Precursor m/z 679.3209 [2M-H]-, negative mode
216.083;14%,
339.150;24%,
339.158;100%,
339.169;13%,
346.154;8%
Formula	C17H20N6O2
Rdbe	11
Smiles	CCC(NC(=O)c1cc(-c2ccc(OC)cc2)n[nH]1)c1nc(C)n[nH]1
Instrument	Bruker timsTOF Pro 2
Collision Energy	20 eV
Ccs	272.8
